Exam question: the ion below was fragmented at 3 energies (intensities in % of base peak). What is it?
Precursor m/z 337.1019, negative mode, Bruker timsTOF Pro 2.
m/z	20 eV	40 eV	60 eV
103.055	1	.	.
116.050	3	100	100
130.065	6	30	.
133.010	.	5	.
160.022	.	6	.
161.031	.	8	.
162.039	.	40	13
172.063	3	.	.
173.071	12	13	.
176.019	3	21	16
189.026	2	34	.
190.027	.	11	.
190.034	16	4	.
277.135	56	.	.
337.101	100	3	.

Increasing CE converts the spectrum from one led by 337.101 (C19H17N2O2S-) to one led by 116.050 (C8H6N-).
- How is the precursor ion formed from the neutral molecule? [M-H]-
- Determine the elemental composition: C19H18N2O2S
- 2D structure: c1ccccc1C(C)NC(=O)Cn1cc(-c2ccccc2)sc1=O
- Can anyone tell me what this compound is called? 2-(2-oxo-5-phenyl-2,3-dihydro-1,3-thiazol-3-yl)-N-(1-phenylethyl)acetamide
